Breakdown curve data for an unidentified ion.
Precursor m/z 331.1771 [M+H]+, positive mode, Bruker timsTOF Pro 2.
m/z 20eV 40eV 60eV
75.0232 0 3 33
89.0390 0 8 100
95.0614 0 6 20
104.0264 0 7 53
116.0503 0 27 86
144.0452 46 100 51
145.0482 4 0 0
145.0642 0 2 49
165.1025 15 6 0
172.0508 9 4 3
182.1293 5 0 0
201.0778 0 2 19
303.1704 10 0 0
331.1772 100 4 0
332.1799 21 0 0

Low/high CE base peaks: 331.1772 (C17H23N4O3+) / 89.0390 (C7H5+).
{"fragments": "201.0778 C10H9N4O+; 144.0452 C9H6NO+; 116.0503 C8H6N+; 89.0390 C7H5+; 75.0232 C6H3+", "formula": "C17H22N4O3", "smiles": "COCC1CN(C(=O)c2ccc(-n3ccnn3)cc2)CC(C)(C)O1"}
